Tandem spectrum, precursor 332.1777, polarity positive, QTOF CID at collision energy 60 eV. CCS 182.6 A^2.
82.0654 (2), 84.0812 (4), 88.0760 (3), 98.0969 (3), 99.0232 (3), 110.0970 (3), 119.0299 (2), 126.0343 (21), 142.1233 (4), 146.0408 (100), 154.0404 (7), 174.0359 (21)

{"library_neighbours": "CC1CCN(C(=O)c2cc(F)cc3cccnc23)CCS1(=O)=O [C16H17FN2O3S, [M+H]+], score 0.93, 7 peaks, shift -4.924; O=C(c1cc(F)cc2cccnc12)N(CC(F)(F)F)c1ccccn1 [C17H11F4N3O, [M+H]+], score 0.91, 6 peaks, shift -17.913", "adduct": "[M+H]+", "neutral_mass": "331.1696", "candidate_formulas": "C15H23F2N3O3 (-1.0 ppm), C18H22FN3O2 (+2.5 ppm), C10H21N9O4 (-3.7 ppm), C10H27ClFN7S (-5.1 ppm); 38 CHNOPSFCl formulas within 10 ppm", "formula": "C18H22FN3O2", "fragments": "174.0359 C10H5FNO+; 146.0408 C9H5FN+; 126.0343 C9H4N+", "diagnostic_ions": "84.0812 = tetrahydropyridinium (piperidine type)", "name": "8-fluoro-N-[1-(2-methoxyethyl)piperidin-4-yl]quinoline-3-carboxamide", "smiles": "O(C)CCN1CCC(NC(=O)c2cnc3c(F)cccc3c2)CC1"}
